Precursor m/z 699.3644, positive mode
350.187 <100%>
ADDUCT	[2M+H]+
NEUTRAL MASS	349.1790
FORMULA	C21H23N3O2
FRAGMENTS	350.187 C21H24N3O2+
RDBE	12
INSTRUMENT	Bruker timsTOF Pro 2
COLLISION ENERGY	20 eV
CCS	263.5
